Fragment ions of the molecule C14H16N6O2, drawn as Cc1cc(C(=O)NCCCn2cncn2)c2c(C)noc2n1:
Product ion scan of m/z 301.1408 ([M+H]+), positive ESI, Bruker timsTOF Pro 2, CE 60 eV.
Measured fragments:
68.049 24 C4H6N+
78.034 69
84.055 35 C3H6N3+
100.074 6
106.029 100
132.033 5
147.056 40 C8H7N2O+
175.050 14
CCS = 177.6
